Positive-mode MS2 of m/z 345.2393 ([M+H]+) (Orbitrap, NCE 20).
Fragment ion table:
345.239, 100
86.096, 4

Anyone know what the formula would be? C18H28N6O. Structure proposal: CCN(CC)CC(=O)NCC1CC(Nc2ncnc3cc(C)[nH]c23)C1.
